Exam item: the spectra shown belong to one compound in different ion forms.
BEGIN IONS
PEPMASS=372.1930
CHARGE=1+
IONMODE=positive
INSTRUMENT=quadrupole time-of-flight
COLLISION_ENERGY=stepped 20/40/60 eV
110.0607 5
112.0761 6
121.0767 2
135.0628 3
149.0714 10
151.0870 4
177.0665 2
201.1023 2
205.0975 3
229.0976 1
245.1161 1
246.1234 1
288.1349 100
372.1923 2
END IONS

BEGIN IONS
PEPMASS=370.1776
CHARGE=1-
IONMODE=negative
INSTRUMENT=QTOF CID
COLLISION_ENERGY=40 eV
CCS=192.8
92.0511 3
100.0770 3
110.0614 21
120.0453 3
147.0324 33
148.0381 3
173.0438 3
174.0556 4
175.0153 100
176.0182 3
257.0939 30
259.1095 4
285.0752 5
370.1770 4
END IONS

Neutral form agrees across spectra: 371.1857 from 372.1930 as [M+H]+, 371.1849 from 370.1776 as [M-H]-.
Q: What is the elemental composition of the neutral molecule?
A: C20H25N3O4
Q: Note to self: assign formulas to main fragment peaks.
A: from the [M-H]- precursor, 285.0752 C14H11N3O4-, 259.1095 C14H15N2O3-, 257.0939 C14H13N2O3-, 147.0324 C8H5NO2-, 110.0614 C6H8NO-
Q: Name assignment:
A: 2-(3,5-dimethyl-1,2-oxazol-4-yl)-N-[4-(2,2-dimethylpropanoyl)-3,4-dihydro-2H-1,4-benzoxazin-6-yl]acetamide
Q: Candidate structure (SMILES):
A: Cc1noc(C)c1CC(=O)Nc1ccc2c(c1)N(C(=O)C(C)(C)C)CCO2
